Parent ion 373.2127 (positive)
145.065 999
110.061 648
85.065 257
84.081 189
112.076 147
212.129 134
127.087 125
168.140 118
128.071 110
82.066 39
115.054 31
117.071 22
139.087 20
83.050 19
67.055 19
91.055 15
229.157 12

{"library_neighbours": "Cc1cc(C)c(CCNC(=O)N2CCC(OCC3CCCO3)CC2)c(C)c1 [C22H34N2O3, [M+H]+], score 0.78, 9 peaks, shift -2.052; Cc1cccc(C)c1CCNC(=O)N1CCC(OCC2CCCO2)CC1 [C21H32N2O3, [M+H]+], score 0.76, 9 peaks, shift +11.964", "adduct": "[M+H]+", "formula": "C21H28N2O4", "fragments": "212.129 C11H18NO3+; 168.140 C10H18NO+; 145.065 C10H9O+; 127.087 C6H11N2O+; 112.076 C6H10NO+; 110.061 C6H8NO+; 85.065 C5H9O+; 84.081 C5H10N+", "diagnostic_ions": "84.081 = tetrahydropyridinium (piperidine type)", "smiles": "Cc1oc2ccccc2c1CNC(=O)N1CCC(OCC2CCCO2)CC1", "instrument": "Bruker timsTOF Pro 2", "collision_energy": "40 eV", "ccs": "181.6"}
